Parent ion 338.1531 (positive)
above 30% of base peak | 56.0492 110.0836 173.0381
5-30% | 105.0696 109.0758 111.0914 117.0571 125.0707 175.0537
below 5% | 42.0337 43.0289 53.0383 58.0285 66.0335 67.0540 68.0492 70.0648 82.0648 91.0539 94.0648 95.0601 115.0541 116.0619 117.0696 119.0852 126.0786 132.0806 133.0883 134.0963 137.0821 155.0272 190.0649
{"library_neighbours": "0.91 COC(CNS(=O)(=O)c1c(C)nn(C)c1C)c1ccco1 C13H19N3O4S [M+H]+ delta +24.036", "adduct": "[M+H]+", "neutral_mass": "337.1460", "formula": "C16H23N3O3S", "fragments": "175.0537 C6H11N2O2S+; 173.0381 C6H9N2O2S+; 132.0806 C9H10N+; 111.0914 C6H11N2+; 110.0836 C6H10N2+; 109.0758 C6H9N2+; 105.0696 C8H9+; 56.0492 C3H6N+", "groups": "methoxy, sulfonamide, benzene ring, pyrazole", "smiles": "COC(CNS(=O)(=O)c1c(C)nn(C)c1C)c1ccccc1C", "instrument": "Orbitrap ID-X", "collision_energy": "60% (normalized)"}
